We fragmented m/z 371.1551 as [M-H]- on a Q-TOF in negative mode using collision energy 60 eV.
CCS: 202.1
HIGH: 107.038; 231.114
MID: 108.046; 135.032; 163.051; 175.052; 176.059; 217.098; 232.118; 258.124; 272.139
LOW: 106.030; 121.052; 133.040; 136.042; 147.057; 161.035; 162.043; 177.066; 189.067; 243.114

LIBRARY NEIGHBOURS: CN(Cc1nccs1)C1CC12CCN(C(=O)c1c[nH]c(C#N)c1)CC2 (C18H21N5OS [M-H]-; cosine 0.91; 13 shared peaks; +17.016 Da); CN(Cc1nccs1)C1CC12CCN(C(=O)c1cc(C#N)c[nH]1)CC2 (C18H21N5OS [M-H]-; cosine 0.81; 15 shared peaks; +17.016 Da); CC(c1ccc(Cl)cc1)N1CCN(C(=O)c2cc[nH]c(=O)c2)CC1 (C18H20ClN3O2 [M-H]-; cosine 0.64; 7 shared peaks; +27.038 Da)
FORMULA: C19H24N4O2S
FRAGMENTS: 231.114 C13H15N2O2-, 175.052 C9H7N2O2-, 108.046 C6H6NO-
GROUPS: amide, tertiary amine, pyridine, piperidine, thiazole
SMILES: Cc1cc(=O)[nH]cc1C(=O)N1CCC2(CC1)CC2N(C)Cc1nccs1
